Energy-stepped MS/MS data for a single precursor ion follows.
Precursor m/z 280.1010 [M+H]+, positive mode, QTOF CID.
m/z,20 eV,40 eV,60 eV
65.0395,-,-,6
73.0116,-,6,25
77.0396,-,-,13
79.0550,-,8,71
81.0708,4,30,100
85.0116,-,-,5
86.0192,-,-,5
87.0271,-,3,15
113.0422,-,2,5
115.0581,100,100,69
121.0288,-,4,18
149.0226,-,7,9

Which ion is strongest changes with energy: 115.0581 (C6H11S+) at the low end, 81.0708 (C6H9+) at the high end.
- Annotate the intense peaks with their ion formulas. 121.0288 C7H5O2+; 115.0581 C6H11S+; 87.0271 C4H7S+; 81.0708 C6H9+; 79.0550 C6H7+; 77.0396 C6H5+; 73.0116 C3H5S+
- Based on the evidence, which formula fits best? C14H17NO3S
- Deduced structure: CC1(CNC(=O)c2cccc(C(=O)O)c2)CCCS1
